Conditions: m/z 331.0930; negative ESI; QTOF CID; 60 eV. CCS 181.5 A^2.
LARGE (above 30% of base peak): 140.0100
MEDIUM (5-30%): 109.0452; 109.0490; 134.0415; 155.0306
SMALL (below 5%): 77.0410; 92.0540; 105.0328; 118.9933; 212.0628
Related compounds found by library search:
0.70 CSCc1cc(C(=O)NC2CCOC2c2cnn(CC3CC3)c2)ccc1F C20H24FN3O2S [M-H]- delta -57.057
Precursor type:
[M-H]-
What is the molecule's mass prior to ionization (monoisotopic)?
332.0995
Which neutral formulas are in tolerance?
C17H17FN2O2S (+2.4 ppm), C10H25N2O4PS2 (+2.8 ppm), C14H16ClF3N4 (-3.9 ppm), C10H21ClN2O8 (+4.9 ppm), C15H16F4N2S (+9.8 ppm); 81 CHNOPSFCl formulas within 10 ppm
Which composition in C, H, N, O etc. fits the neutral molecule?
C17H17FN2O2S
Elemental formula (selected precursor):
C17H16FN2O2S-
Structure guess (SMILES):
CSCc1cc(C(=O)NC(C(N)=O)c2ccccc2)ccc1F
